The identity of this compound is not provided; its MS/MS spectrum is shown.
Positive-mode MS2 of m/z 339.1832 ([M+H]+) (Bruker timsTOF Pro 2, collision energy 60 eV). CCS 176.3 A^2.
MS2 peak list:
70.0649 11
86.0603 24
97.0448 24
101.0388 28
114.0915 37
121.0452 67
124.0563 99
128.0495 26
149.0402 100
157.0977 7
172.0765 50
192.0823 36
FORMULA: C16H23FN4O3
SMILES: NC(=O)NC(CC(=O)NCCN1CCOCC1)c1ccccc1F
